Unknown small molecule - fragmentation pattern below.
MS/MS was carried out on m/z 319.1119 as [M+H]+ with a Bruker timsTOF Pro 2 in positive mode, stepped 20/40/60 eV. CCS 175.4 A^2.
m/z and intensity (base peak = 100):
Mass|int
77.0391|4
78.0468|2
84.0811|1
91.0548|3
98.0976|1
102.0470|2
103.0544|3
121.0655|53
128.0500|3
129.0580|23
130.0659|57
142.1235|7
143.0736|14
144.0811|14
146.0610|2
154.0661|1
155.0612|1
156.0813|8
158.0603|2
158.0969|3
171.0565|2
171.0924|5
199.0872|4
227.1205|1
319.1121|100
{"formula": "C16H18N2O3S", "smiles": "CC1C(C)S(=O)(=O)CCN1C(=O)c1ccnc2ccccc12"}
